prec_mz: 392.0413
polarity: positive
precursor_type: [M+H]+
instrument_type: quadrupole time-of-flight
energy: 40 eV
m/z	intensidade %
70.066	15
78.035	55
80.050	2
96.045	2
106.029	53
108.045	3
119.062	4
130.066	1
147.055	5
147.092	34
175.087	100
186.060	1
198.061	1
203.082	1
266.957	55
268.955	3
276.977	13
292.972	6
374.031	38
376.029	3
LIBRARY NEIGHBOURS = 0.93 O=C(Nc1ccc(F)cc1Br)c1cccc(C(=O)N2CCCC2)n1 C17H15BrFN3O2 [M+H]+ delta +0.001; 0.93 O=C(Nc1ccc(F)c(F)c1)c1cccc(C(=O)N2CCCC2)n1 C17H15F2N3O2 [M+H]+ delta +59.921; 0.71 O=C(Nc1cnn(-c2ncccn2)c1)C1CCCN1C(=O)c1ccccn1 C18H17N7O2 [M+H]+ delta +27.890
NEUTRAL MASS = 391.0332
FORMULA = C17H15BrFN3O2
PRECURSOR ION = C17H16BrFN3O2+
FRAGMENTS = 374.031 C17H14BrFN3O+; 292.972 C12H7BrFN2O+; 276.977 C12H7BrFN2+; 175.087 C10H11N2O+; 147.092 C9H11N2+; 147.055 C8H7N2O+; 70.066 C4H8N+
SMILES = O=C(Nc1ccc(Br)c(F)c1)c1cccc(C(=O)N2CCCC2)n1
NAME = N-(4-bromo-3-fluorophenyl)-6-(pyrrolidine-1-carbonyl)pyridine-2-carboxamide
